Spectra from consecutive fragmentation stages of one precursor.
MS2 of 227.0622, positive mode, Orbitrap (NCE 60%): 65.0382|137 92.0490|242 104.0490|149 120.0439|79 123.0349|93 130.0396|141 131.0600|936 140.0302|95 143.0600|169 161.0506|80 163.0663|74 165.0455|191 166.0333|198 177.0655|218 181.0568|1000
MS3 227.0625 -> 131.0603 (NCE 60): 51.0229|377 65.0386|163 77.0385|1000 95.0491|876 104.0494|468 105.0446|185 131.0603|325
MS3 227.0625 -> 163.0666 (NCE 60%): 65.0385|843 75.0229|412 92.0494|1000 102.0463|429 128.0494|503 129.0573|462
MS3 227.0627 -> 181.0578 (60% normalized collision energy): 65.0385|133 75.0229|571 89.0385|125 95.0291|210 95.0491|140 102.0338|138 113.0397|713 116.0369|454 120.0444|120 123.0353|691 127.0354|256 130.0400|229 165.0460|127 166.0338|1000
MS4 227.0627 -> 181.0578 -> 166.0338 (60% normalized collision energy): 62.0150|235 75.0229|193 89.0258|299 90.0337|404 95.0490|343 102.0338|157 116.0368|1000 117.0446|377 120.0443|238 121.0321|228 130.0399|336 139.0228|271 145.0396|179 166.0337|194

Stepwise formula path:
C10H9F2N2O2+ -(C2H2F2O2)-> C8H7N2+
C10H9F2N2O2+ -(CHFO2)-> C9H8FN2+
C10H9F2N2O2+ -(CH2O2)-> C9H7F2N2+ -(CH3)-> C8H4F2N2+
Name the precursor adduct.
[M+H]+
Formula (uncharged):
C10H8F2N2O2
Compound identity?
2,2-difluoro-2-(1-methyl-1H-1,3-benzodiazol-2-yl)acetic acid
Which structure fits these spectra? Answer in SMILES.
Cn1c(C(F)(F)C(=O)O)nc2ccccc21
